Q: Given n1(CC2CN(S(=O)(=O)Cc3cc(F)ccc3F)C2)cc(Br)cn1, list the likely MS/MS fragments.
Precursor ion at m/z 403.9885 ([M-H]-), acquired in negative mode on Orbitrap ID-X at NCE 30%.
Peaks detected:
- intense (over 30%): 127.0357,190.9973
- moderate (5 to 30%): 63.9618 [O2S-],144.9398,336.0139,403.9860
- faint (up to 5%): 154.0474
